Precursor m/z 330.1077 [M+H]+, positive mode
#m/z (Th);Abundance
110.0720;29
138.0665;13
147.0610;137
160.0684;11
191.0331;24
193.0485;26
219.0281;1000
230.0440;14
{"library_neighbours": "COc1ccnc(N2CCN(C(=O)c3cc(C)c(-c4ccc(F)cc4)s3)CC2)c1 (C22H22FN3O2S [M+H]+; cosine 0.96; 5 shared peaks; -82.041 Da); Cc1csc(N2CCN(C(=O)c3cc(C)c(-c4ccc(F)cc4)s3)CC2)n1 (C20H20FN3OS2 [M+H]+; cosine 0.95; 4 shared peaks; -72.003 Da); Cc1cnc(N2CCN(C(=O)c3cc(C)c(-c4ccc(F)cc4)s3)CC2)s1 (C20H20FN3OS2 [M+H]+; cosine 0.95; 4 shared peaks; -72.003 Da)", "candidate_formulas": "C17H16FN3OS (+1.9 ppm), C20H15N3S (+5.3 ppm), C12H19N5O2S2 (+7.3 ppm), C10H21FN3O4PS (+9.1 ppm); 60 CHNOPSFCl formulas within 10 ppm", "formula": "C17H16FN3OS", "fragments": "219.0281 C12H8FOS+", "smiles": "CCn1cc(NC(=O)c2cc(-c3ccc(F)cc3)c(C)s2)cn1", "instrument": "Bruker timsTOF Pro 2", "collision_energy": "40 eV", "ccs": "189.8"}
